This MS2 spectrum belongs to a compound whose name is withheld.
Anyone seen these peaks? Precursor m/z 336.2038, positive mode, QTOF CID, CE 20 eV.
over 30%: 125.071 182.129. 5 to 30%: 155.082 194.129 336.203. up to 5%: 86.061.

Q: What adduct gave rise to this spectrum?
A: [M+H]+
Q: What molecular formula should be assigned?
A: C16H25N5O3
Q: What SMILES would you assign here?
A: COCc1cc(CNCC2OCCN(C)C2c2ccnn2C)no1
